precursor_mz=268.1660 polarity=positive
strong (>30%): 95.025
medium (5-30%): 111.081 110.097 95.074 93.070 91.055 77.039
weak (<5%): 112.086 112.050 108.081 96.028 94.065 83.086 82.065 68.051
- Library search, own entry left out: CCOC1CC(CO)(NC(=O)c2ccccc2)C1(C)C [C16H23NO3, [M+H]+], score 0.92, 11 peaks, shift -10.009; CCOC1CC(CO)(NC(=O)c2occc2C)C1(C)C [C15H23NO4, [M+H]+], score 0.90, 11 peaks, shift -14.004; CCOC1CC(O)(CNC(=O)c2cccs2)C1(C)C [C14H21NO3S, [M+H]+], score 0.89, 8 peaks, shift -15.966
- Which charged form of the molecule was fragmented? [M+H]+
- Neutral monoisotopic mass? 267.1583
- Provide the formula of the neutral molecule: C13H21N3O3
- Can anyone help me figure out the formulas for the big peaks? 110.097 C7H12N+; 95.025 C4H3N2O+; 93.070 C7H9+
- Groups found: amide; alcohol; pyrazole
- Proper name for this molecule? N-[(3-ethoxy-1-hydroxy-2,2-dimethylcyclobutyl)methyl]-1H-pyrazole-4-carboxamide
- Enter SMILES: CCOC1CC(O)(CNC(=O)c2cn[nH]c2)C1(C)C
- Which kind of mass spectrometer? Bruker timsTOF Pro 2
- Collision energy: 40 eV
- Collision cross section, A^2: 164.1
